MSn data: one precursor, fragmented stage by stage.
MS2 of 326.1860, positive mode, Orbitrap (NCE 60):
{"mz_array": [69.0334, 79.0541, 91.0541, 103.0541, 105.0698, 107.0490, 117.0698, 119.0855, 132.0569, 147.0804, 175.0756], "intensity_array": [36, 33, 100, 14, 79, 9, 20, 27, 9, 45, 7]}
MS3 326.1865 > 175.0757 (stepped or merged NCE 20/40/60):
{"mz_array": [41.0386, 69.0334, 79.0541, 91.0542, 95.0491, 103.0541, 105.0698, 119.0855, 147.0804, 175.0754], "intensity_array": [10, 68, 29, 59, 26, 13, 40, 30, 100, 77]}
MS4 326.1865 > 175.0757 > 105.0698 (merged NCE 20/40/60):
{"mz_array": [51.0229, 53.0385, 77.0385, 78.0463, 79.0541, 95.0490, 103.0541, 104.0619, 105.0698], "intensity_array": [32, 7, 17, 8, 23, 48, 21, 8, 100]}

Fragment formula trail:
C19H24N3O2+ -(C8H13N3)-> C11H11O2+ -(C3H2O2)-> C8H9+
Q: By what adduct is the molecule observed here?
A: [M+H]+
Q: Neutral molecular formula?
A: C19H23N3O2
Q: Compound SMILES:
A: O=C(c1cc(C2CC2)oc1C1CC1)N1CCCC(c2ccn[nH]2)C1
